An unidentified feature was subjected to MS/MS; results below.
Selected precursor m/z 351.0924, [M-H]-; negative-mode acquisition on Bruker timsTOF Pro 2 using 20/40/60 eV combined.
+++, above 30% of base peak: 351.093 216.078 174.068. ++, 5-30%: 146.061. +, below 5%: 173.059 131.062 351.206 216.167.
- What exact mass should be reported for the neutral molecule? 352.0994
- Calculated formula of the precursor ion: C18H15N4O2S-
- Formula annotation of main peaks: 146.061 C9H8NO-
- formula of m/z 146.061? C9H8NO-
- What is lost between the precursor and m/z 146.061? C9H7N3OS
- Neutral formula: C18H16N4O2S
- rdbe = 13
- Substructures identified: amide, benzene ring
- 2D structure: CC(=O)Nc1cc(C(=O)Nc2nc(-c3ccccc3)ns2)ccc1C
- Putative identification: 3-acetamido-4-methyl-N-(3-phenyl-1,2,4-thiadiazol-5-yl)benzamide
